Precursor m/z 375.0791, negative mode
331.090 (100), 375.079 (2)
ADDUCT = [M-H]-
NEUTRAL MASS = 376.0860
FORMULA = C15H21ClN2O5S
FRAGMENTS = 331.090 C14H20ClN2O3S-
SMILES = COC1CC(CN(C)S(=O)(=O)c2ccc(C(=O)O)c(Cl)c2)N(C)C1
INSTRUMENT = Bruker timsTOF Pro 2
COLLISION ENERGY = stepped 20/40 eV
CCS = 184.9
